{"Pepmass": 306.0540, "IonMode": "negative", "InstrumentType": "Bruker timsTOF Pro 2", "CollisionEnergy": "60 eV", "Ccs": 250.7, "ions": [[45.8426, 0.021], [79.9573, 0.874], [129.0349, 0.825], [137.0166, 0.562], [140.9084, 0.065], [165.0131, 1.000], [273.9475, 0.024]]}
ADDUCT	[M-H]-
FORMULA	C15H14ClNO4
GROUPS	carboxylic acid, amide, benzene ring, pyrrolidine, aryl chloride
SMILES	O=C(O)C1CCN(C(=O)C2=Cc3cc(Cl)ccc3OC2)C1
NAME	1-(6-chloro-2H-chromene-3-carbonyl)pyrrolidine-3-carboxylic acid
